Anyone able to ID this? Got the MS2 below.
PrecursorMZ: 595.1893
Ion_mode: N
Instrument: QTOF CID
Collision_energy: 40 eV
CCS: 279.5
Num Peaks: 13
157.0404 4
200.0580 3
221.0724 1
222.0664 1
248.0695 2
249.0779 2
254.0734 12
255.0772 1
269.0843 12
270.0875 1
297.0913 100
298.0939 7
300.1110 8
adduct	[2M-H]-
neutral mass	298.0978
formula	C14H11FN6O
smiles	O=C(Nc1ccc(Cc2nnn[nH]2)cc1)c1ccncc1F
